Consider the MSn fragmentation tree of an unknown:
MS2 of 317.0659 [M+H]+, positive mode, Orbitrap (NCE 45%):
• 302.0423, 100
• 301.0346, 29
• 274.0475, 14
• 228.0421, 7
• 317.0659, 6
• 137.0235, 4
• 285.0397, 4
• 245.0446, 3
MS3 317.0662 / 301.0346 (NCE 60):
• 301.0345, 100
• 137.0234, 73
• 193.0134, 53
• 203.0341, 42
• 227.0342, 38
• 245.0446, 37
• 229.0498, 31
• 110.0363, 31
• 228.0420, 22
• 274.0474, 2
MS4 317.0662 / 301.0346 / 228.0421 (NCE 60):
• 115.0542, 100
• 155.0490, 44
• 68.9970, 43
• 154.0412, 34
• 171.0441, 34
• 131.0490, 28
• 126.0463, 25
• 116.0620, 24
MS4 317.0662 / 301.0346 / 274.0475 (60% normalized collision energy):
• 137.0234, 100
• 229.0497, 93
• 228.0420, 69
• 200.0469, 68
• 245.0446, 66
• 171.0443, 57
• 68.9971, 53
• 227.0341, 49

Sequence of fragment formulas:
C16H13O7+, minus CH4 gives C15H9O7+
{"formula": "C16H12O7", "smiles": "COc1c(-c2ccc(O)c(O)c2)oc2cc(O)cc(O)c2c1=O", "name": "3-O-Methylquercetin", "main_family": "Asteraceae"}
